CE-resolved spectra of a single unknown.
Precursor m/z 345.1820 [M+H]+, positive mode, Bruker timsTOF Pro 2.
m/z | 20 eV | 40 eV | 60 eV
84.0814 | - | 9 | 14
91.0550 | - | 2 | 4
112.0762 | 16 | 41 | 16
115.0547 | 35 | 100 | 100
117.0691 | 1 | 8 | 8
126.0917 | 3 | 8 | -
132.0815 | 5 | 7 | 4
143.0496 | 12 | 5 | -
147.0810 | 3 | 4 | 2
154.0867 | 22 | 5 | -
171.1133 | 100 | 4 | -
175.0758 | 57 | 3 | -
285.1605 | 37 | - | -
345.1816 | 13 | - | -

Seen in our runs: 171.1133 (C8H15N2O2+) tops the low-energy scan, 115.0547 (C9H7+) tops the high-energy scan.
Formula: C19H24N2O4
Smiles: COC(=O)C1(NC(=O)C2CCN(C(C)=O)CC2)CCc2ccccc21
